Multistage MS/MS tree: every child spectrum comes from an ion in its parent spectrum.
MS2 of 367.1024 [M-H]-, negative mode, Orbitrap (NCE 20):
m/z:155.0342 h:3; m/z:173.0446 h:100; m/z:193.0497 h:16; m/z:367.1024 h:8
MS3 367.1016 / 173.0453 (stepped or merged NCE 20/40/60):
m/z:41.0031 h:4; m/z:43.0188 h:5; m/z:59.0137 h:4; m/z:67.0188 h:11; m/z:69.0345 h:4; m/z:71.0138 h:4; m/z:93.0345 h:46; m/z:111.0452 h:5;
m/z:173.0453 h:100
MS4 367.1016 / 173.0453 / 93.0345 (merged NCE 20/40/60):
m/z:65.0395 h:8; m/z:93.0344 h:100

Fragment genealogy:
C17H19O9-, minus C10H10O4 gives C7H9O5-, minus CH4O4 gives C6H5O-
Question: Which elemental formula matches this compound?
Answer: C17H20O9
Question: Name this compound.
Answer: 4-Feruloylquinic acid
Question: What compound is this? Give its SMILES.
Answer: C(=Cc1ccc(O)c(OC)c1)C(=O)OC1C(O)CC(O)(C(=O)O)CC1O
